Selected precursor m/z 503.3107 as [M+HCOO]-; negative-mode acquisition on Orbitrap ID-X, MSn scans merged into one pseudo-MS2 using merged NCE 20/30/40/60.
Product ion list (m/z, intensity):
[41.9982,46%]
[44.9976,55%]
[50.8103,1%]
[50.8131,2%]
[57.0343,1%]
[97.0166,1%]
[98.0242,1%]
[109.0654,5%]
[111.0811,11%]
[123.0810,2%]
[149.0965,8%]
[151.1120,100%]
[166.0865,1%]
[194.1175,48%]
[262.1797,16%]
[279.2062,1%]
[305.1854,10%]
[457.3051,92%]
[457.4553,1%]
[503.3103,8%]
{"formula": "C27H42N2O4", "fragments": "457.3051 C27H41N2O4-, 262.1797 C16H24NO2-, 194.1175 C11H16NO2-, 151.1120 C10H15O-, 41.9982 CNO-", "class": "Lipids and lipid-like molecules > Prenol lipids > Monoterpenoids", "smiles": "C(CCCNC(=O)C12CCC(C)(C(=O)C1)C2(C)C)CNC(=O)C12CCC(C)(C(=O)C1)C2(C)C"}
